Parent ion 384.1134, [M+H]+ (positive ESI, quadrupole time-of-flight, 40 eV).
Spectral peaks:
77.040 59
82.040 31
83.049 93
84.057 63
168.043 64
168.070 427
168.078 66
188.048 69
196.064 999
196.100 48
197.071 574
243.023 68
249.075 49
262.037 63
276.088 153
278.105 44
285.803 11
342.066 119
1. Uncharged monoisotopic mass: 383.1052
2. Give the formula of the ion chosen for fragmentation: C18H18N5O3S+
3. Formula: C18H17N5O3S
4. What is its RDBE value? 13
5. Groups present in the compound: sulfonamide, benzene ring, pyridine, pyrazole
6. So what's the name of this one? 3-phenyl-N-[1-(propan-2-yl)-1H-pyrazol-3-yl]-[1,2]oxazolo[5,4-b]pyridine-5-sulfonamide
7. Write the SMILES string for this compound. CC(C)n1ccc(NS(=O)(=O)c2cnc3onc(-c4ccccc4)c3c2)n1
